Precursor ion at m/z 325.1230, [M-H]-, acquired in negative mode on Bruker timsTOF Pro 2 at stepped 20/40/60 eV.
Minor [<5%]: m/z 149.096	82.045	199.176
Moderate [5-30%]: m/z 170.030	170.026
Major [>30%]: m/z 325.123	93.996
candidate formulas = C15H22N2O4S (+0.8 ppm), C18H19ClN4 (+1.4 ppm), C12H24Cl2N4O2 (+8.1 ppm); 53 CHNOPSFCl formulas within 10 ppm
formula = C15H22N2O4S
smiles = CNS(=O)(=O)c1cccc(C(=O)NC2CCOC(C)(C)C2)c1
